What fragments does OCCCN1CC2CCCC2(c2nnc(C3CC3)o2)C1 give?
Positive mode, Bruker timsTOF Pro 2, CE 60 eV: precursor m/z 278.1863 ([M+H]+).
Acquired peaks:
191.119|8[C11H15N2O+] 149.108|11[C9H13N2+] 137.072|8[C7H9N2O+] 124.113|9[C8H14N+] 122.097|11[C8H12N+] 110.097|9[C7H12N+] 109.066|44[C7H9O+] 108.082|10[C7H10N+] 95.086|8[C7H11+] 95.050|17[C6H7O+] 94.066|14[C6H8N+] 93.070|11[C7H9+] 91.055|17[C7H7+] 81.071|100[C6H9+] 79.055|56[C6H7+] 77.039|29
Collision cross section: 167.5
